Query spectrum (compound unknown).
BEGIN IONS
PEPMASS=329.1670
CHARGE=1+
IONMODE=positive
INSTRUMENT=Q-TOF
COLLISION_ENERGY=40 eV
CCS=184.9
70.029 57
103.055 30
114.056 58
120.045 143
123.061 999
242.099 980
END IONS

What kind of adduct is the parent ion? [M+H]+
Which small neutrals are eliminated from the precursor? C4H9NO (morpholine) to 242.099
Give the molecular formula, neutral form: C19H21FN2O2
Propose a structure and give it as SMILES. Cc1ccc(F)cc1CNc1ccc(C(=O)N2CCOCC2)cc1
